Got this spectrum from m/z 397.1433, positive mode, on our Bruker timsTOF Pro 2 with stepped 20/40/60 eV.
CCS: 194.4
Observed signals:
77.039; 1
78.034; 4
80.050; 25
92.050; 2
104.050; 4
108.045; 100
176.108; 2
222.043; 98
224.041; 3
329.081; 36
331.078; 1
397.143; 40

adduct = [M+H]+
formula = C21H21ClN4O2
name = 4-chloro-5-({[2-(cyclopentyloxy)pyridin-3-yl]methyl}amino)-2-phenyl-2,3-dihydropyridazin-3-one
smiles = O=c1c(Cl)c(NCc2cccnc2OC2CCCC2)cnn1-c1ccccc1
